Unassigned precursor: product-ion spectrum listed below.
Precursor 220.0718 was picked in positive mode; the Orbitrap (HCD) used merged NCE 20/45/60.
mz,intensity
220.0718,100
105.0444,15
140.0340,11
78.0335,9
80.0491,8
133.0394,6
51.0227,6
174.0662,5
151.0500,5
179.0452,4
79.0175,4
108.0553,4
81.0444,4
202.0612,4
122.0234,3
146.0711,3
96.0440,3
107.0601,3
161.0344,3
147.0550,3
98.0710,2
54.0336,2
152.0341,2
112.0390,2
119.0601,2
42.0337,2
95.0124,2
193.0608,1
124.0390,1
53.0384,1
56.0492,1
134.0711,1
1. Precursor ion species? [M+H]+
2. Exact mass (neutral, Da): 219.0644
3. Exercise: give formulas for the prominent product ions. 202.0612 C10H8N3O2+, 174.0662 C9H8N3O+, 140.0340 C6H6NO3+, 122.0234 C6H4NO2+, 81.0444 C4H5N2+, 80.0491 C5H6N+, 79.0175 C5H3O+, 78.0335 C5H4N+
4. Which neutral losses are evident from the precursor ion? H2O (water) to 202.0612, CH2O2 (formic acid (or H2O + CO)) to 174.0662
5. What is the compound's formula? C10H9N3O3
6. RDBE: 8
7. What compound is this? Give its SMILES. Cn1cc(-n2cc(C(=O)O)ccc2=O)cn1
